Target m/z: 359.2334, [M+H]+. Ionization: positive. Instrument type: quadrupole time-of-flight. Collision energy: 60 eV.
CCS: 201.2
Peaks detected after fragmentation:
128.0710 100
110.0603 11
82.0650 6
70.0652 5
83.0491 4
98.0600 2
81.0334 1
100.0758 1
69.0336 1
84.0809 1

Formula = C21H30N2O3
Smiles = Cc1ccc(CCC2CCN(C(=O)CN3CCC(C(=O)O)C3)CC2)cc1
Name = 1-(2-{4-[2-(4-methylphenyl)ethyl]piperidin-1-yl}-2-oxoethyl)pyrrolidine-3-carboxylic acid
